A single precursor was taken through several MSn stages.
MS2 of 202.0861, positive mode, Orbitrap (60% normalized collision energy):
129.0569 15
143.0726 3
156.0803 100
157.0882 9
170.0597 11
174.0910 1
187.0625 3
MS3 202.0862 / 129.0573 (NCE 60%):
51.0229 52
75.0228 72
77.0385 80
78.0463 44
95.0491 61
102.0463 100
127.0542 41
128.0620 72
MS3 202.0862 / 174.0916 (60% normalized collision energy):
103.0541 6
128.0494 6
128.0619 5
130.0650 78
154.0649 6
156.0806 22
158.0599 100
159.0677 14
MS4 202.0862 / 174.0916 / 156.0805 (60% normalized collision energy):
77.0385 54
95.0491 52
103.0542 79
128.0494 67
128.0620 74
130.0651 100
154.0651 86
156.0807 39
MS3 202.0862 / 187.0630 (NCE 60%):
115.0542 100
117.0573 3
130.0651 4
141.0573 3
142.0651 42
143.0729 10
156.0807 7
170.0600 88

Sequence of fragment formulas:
C12H12NO2+, minus C3H5O2 gives C9H7N+
C12H12NO2+, minus CO gives C11H12NO+, minus H2O gives C11H10N+
C12H12NO2+, minus CH3 gives C11H9NO2+
- So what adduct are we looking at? [M+H]+
- Chemical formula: C12H11NO2
- Title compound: 2-(quinolin-3-yl)propanoic acid
- Give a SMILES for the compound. CC(C(=O)O)c1cnc2ccccc2c1
